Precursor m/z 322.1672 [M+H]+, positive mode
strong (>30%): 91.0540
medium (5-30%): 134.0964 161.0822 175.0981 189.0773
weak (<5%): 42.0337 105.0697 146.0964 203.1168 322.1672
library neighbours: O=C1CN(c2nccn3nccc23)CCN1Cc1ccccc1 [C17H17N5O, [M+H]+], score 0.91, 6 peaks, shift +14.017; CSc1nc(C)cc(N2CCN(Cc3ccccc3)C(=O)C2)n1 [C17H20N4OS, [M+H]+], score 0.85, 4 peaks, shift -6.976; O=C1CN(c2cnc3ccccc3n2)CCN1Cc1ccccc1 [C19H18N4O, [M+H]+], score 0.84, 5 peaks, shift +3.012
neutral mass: 321.1590
formula: C18H19N5O
precursor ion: C18H20N5O+
diagnostic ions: 91.0540 = benzyl/tropylium
smiles: O=C1CN(c2nc3cccnc3n2C)CCN1Cc1ccccc1
instrument: Orbitrap ID-X
collision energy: NCE 45%
